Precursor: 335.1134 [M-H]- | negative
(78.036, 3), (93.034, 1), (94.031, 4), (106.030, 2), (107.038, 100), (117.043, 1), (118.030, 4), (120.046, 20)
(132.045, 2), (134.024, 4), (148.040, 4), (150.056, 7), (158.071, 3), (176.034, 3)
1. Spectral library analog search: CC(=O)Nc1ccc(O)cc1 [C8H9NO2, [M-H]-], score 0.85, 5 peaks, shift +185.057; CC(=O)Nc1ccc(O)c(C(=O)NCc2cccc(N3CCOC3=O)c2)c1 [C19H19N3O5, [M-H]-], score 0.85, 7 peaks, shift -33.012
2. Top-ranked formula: C18H16N4O3
3. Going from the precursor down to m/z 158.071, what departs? C9H7NO3
4. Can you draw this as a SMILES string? CC(=O)Nc1ccc(O)c(C(=O)Nc2ccn(-c3ccccc3)n2)c1
5. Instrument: Bruker timsTOF Pro 2
6. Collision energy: 60 eV
7. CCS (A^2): 188.5
